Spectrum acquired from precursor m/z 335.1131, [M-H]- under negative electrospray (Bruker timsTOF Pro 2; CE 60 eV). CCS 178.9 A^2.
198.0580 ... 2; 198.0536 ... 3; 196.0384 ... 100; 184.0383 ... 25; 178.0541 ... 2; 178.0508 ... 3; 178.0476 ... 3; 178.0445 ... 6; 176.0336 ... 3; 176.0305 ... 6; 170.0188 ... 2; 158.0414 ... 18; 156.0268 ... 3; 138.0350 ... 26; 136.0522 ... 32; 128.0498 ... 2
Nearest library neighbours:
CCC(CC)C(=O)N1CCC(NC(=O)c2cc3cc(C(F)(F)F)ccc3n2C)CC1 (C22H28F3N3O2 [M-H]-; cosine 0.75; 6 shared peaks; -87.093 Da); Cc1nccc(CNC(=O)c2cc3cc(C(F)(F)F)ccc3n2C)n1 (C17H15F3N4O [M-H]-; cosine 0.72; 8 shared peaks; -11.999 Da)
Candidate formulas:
C11H21N4O6P (+1.5 ppm), C16H15F3N4O (+1.7 ppm), C12H22FN4O2PS (+5.5 ppm), C15H25FO3S2 (-7.6 ppm), C14H25Cl2F3O (-9.2 ppm); 68 CHNOPSFCl formulas within 10 ppm
Top-ranked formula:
C16H15F3N4O
For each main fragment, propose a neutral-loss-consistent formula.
198.0536 C10H7F3N-, 196.0384 C10H5F3N-, 184.0383 C9H5F3N-, 178.0476 C10H6F2N-, 176.0305 C10H4F2N-, 158.0414 C10H5FN-, 138.0350 C10H4N-, 136.0522 C6H6N3O-
Identify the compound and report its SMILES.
c1cc(C(F)(F)F)cc2cc(C(=O)Nc3c(C)n[nH]c3C)n(C)c12
